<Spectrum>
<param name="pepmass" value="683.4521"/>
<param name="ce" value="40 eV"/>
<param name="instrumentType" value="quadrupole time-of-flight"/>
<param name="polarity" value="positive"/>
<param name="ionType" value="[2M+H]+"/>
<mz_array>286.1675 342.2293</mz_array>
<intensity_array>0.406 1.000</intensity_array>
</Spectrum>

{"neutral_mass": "341.2216", "formula": "C19H27N5O", "groups": "amide; tertiary amine; benzene ring; piperazine", "smiles": "N1(C)CCN(C(=O)c2ncn(C(C)(C)C)n2)CC1Cc1ccccc1"}
